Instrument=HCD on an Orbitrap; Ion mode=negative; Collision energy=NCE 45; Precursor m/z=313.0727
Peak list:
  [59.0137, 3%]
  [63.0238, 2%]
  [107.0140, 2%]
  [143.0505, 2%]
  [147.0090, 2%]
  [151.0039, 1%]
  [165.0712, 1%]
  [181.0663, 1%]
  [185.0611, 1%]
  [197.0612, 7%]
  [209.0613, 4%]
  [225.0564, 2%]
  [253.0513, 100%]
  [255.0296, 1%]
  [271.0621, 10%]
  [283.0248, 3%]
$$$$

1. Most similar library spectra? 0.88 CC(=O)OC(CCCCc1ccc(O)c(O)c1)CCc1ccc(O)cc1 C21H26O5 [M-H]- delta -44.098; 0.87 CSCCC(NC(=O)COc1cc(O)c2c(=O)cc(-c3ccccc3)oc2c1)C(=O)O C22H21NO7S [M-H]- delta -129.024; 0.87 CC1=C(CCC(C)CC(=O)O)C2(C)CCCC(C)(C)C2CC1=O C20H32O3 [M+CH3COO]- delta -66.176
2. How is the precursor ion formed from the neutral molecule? [M-H]-
3. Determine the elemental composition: C17H14O6
4. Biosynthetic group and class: Shikimates and Phenylpropanoids / Flavonoids / Dihydroflavonols
5. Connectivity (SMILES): Oc1cc(O)cc2c1C(=O)C(OC(C)=O)C(c1ccccc1)O2
